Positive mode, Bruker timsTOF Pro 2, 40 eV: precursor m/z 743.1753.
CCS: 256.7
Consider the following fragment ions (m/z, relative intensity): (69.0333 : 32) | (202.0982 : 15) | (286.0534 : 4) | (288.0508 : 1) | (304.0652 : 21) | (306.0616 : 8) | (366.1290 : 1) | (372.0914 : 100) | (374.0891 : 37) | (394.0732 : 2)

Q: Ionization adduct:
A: [2M+H]+
Q: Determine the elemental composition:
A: C19H15ClFN3O2
Q: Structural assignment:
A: O=C(Cc1c(F)cccc1Cl)Nc1cccc(-c2noc(C3CC3)n2)c1
